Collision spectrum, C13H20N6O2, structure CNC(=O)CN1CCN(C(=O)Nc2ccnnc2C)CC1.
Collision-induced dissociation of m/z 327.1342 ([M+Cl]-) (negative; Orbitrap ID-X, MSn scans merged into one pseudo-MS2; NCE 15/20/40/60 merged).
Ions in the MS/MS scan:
mz	I
41.9984	5
72.0454	4
87.0564	5
108.0568	9
134.0360	5
156.1142	86
242.9862	3
291.1574	100
